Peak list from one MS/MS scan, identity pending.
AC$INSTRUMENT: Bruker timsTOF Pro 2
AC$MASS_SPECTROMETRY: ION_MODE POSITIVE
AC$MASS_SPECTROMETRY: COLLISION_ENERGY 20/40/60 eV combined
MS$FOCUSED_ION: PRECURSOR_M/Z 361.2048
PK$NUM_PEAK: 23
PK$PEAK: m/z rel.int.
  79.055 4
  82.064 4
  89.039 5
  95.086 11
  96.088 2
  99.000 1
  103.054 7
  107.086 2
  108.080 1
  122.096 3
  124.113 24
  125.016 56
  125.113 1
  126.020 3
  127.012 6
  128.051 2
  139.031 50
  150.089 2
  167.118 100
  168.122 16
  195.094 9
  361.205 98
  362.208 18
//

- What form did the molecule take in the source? [M+H-H2O]+
- So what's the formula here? C21H31ClN2O2
- 2D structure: OC1(C2CC2)CCN(C(=O)NC(CC(C)(C)C)c2ccc(Cl)cc2)CC1
